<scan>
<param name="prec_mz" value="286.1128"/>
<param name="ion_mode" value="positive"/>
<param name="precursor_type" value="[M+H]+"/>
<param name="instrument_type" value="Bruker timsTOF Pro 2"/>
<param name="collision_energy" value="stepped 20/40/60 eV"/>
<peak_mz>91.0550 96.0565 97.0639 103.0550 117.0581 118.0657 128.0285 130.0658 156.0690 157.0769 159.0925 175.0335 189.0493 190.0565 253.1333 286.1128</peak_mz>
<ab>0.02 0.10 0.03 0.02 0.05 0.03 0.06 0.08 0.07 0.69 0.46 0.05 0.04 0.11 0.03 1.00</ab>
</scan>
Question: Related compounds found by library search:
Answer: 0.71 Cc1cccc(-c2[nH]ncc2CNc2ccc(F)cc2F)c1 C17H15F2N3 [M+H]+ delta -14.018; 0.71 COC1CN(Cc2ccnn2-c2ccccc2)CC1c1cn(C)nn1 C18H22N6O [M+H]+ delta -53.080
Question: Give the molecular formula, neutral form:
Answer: C14H15N5S
Question: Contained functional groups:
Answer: thioether; benzene ring; imidazole
Question: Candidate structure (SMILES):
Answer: Cc1ccccc1-n1ccnc1SCc1ncnn1C
